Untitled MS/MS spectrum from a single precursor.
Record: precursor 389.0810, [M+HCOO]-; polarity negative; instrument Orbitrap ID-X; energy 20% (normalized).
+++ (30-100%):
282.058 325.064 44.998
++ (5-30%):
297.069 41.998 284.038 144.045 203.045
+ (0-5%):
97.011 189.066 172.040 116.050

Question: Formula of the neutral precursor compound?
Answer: C17H16N2O4S
Question: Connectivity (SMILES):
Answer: Cc1ccc(C(=O)CC2(O)C(=O)N(CC(N)=O)c3ccccc32)s1
